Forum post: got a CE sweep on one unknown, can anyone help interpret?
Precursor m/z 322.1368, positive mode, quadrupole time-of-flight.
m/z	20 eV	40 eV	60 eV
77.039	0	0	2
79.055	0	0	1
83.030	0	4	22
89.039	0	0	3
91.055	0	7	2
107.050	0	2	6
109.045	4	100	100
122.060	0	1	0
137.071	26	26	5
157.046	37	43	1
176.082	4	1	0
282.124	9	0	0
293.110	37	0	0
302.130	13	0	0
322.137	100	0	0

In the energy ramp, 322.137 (C16H18F2N3O2+) starts as the base peak and 109.045 (C7H6F+) ends as it.
Precursor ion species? [M+H]+. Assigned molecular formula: C16H17F2N3O2. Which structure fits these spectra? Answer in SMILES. O=c1c2c(ncn1Cc1ccccc1OC(F)F)CCNCC2. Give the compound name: 3-{[2-(difluoromethoxy)phenyl]methyl}-3H,4H,5H,6H,7H,8H,9H-pyrimido[4,5-d]azepin-4-one.
